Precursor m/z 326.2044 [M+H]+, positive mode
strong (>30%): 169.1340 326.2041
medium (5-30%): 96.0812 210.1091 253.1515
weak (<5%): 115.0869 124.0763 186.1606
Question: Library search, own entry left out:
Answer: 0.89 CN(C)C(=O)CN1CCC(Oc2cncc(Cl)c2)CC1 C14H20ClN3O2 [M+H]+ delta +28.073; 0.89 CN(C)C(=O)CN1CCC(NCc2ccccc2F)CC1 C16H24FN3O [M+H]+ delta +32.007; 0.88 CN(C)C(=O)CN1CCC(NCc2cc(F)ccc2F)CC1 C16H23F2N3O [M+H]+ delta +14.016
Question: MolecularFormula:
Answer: C17H25F2N3O
Question: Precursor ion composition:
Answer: C17H26F2N3O+
Question: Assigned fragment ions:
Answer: 253.1515 C14H19F2N2+; 210.1091 C12H14F2N+; 169.1340 C9H17N2O+; 96.0812 C6H10N+
Question: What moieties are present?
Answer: amide, secondary amine, tertiary amine, benzene ring, piperidine, aryl fluoride
Question: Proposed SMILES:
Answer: CC(NC1CCN(CC(=O)N(C)C)CC1)c1cc(F)cc(F)c1
Question: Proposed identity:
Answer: 2-(4-{[1-(3,5-difluorophenyl)ethyl]amino}piperidin-1-yl)-N,N-dimethylacetamide
Question: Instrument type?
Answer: Bruker timsTOF Pro 2
Question: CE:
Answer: 20 eV
Question: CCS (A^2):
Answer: 176.5
